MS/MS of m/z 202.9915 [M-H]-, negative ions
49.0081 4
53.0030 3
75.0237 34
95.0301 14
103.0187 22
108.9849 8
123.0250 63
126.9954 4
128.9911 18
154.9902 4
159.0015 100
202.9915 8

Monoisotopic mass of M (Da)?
203.9989
Possible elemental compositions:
C7H6FO4P (0.0 ppm), C8H6ClFO3 (-0.9 ppm), C6H2F2N2O4 (+2.5 ppm), C9H4N2O2S (-2.8 ppm); 6 CHNOPSFCl formulas within 5 ppm
What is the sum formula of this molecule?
C8H6ClFO3
What's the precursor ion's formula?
C8H5ClFO3-
Give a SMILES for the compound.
O=C(O)C(O)c1ccc(Cl)cc1F
Instrument:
Orbitrap ID-X, MSn scans merged into one pseudo-MS2
Collision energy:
NCE 15/20/40/60 merged
